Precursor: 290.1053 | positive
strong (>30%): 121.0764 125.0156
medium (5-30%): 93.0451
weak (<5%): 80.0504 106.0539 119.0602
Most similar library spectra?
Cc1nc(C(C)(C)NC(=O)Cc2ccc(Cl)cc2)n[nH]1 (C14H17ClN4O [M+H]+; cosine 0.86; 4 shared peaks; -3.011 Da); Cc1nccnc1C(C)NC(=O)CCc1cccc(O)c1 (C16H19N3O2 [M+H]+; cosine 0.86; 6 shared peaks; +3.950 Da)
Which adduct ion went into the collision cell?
[M+H]+
Monoisotopic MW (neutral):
289.0982
Which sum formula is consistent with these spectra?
C15H16ClN3O
Can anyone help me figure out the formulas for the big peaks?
125.0156 C7H6Cl+; 121.0764 C7H9N2+; 93.0451 C5H5N2+
List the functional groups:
amide; benzene ring; aryl chloride
2D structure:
Cc1nccnc1C(C)NC(=O)Cc1ccc(Cl)cc1
Instrument:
Bruker timsTOF Pro 2
Which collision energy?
40 eV
Collision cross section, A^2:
169.7
